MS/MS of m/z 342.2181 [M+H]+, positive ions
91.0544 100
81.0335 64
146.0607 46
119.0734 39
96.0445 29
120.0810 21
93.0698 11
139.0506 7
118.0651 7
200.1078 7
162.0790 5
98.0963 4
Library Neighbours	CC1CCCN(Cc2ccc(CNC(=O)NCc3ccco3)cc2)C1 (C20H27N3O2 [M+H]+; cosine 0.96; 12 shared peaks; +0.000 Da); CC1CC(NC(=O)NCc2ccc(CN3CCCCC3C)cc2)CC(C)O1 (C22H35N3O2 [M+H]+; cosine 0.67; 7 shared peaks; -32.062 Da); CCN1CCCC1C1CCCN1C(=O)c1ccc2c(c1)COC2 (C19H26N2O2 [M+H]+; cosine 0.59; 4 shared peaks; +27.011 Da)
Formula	C20H27N3O2
Precursor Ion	C20H28N3O2+
Fragments	146.0607 C9H8NO+; 119.0734 C8H9N+; 96.0445 C5H6NO+; 91.0544 C7H7+; 81.0335 C5H5O+
Rdbe	9
Groups	tertiary amine; urea; benzene ring; piperidine; furan
Smiles	c1cc(CN2CCC(C)CC2)ccc1CNC(=O)NCc1ccco1
Instrument	Bruker timsTOF Pro 2
Collision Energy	40 eV
Ccs	191.4
